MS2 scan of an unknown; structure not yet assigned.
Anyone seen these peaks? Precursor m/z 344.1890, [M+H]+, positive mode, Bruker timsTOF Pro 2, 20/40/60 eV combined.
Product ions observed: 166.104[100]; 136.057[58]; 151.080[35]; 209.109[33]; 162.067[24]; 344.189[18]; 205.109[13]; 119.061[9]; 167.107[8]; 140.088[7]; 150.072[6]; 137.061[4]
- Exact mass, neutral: 343.1808
- What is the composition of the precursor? C18H23FN5O+
- Determine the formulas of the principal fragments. 166.104 C10H13FN+; 151.080 C9H10FN+; 136.057 C8H7FN+
- Note: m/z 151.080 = C9H10FN+
- what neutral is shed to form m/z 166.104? C8H10N4O
- Molecular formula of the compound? C18H22FN5O
- Sum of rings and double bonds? 10
- Moieties: aniline nitrogen; urea; benzene ring; aryl fluoride
- Any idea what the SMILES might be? c1cc(F)cc(C(C)NC(=O)N2CCc3nccnc3C2)c1N(C)C
